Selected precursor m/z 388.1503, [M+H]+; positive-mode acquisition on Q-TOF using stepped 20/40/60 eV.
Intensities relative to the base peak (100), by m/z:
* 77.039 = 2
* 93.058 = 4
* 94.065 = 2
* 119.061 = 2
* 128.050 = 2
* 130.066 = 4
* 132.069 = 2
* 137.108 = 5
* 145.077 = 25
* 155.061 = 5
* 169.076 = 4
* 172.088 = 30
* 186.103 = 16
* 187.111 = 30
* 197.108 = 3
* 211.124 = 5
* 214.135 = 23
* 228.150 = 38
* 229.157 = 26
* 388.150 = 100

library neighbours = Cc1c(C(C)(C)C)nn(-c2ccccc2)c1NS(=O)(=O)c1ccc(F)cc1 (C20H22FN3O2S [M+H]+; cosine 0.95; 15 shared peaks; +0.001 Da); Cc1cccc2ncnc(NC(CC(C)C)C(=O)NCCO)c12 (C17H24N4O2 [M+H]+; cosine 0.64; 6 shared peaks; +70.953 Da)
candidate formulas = C10H23FN7O6P (-0.3 ppm), C20H22FN3O2S (+3.5 ppm), C11H22FN5O9 (+7.4 ppm), C10H24ClFN9O2P (-8.5 ppm); 108 CHNOPSFCl formulas within 10 ppm
formula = C20H22FN3O2S
smiles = Cc1c(C(C)(C)C)nn(-c2ccccc2)c1NS(=O)(=O)c1cccc(F)c1
